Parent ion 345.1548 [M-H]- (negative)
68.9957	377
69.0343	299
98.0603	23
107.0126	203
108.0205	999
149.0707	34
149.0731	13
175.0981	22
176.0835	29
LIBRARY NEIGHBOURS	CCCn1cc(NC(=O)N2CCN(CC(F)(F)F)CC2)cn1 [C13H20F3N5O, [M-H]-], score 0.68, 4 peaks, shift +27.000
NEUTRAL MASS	346.1617
CANDIDATE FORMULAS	C16H25F2N2O2P (-0.3 ppm), C15H21F3N4O2 (+1.2 ppm), C18H23FN4S (-1.9 ppm), C17H22N4O4 (-5.9 ppm), C10H19F5N8 (-9.3 ppm); 58 CHNOPSFCl formulas within 10 ppm
FORMULA	C15H21F3N4O2
GROUPS	alcohol, urea, piperidine, pyrazole, trifluoromethyl
SMILES	CC(C1CC1)n1cc(NC(=O)N2CCC(O)(C(F)(F)F)CC2)cn1
INSTRUMENT	Bruker timsTOF Pro 2
COLLISION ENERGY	60 eV
CCS	183.7
